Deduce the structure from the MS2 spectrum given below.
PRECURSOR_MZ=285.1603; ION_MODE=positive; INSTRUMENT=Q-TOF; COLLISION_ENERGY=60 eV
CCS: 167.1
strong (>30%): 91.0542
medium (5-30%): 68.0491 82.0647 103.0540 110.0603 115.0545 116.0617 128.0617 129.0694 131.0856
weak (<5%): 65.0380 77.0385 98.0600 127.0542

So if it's [M+H]+, the molecule itself is 285.1603 - 1.0073 = 284.1530 Da.
10 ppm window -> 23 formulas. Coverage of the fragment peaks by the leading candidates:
C10H20N8S -0.5 ppm, 95%
C17H20N2O2 +1.9 ppm, 100%
C14H21FN2O3 -2.1 ppm, 80%
C10H17FN8O +7.3 ppm, 98%
C14H24N2O2S -9.9 ppm, 80%
Parsimony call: C17H20N2O2 (+1.9 ppm, RDBE 9) beats C10H17FN8O, which covers the fragments equally but needs more heteroatom kinds.
Going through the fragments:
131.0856 C10H11+, loss of C7H10N2O2
129.0694 C10H9+, loss of C7H12N2O2
128.0617 C10H8+, loss of C7H13N2O2
116.0617 C9H8+, loss of C8H13N2O2
115.0545 C9H7+, loss of C8H14N2O2
110.0603 C6H8NO+, loss of C11H13NO
91.0542 C7H7+, loss of C10H14N2O2; benzyl/tropylium
82.0647 C5H8N+, loss of C12H13NO2
68.0491 C4H6N+, loss of C13H15NO2
Proposed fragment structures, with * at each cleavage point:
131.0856 *C1CC(c2ccccc2)C1
129.0694 *C1CC(c2ccccc2)C1
116.0617 *CC(C*)c1ccccc1
115.0545 *CC(C*)c1ccccc1
Assigned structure c1(CNC(=O)C2CC(c3ccccc3)C2)c(C)noc1C; molecular formula C17H20N2O2.
